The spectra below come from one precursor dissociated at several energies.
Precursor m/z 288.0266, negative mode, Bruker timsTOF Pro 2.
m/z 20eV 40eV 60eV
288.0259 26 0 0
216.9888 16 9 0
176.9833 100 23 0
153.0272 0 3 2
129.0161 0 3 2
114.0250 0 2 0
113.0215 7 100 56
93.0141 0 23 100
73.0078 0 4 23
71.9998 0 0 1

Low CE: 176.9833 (C6H3F2O2S-) most intense. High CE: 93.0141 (C6H2F-) most intense.
adduct	[M-H]-
fragments	176.9833 C6H3F2O2S-, 113.0215 C6H3F2-, 93.0141 C6H2F-, 73.0078 C6H-
formula	C10H9F2N3O3S
smiles	CCc1nc(NS(=O)(=O)c2cc(F)cc(F)c2)no1
name	N-(5-ethyl-1,2,4-oxadiazol-3-yl)-3,5-difluorobenzene-1-sulfonamide
